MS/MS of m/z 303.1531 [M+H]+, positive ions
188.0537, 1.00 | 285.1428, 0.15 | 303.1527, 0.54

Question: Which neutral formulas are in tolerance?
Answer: C17H22N2OS (+1.8 ppm), C14H23FN2O2S (-2.0 ppm), C7H23FN8S2 (-4.3 ppm); 33 CHNOPSFCl formulas within 10 ppm
Question: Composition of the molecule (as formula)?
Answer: C17H22N2OS
Question: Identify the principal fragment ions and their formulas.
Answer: 285.1428 C17H21N2S+, 188.0537 C11H10NS+
Question: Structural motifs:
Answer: alcohol, tertiary amine, benzene ring, piperidine, thiazole
Question: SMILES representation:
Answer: n1csc(-c2ccc(CN3CCCC(C)(O)C3)cc2)c1C
Question: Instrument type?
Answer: Bruker timsTOF Pro 2
Question: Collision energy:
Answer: 20 eV
Question: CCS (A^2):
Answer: 177.8
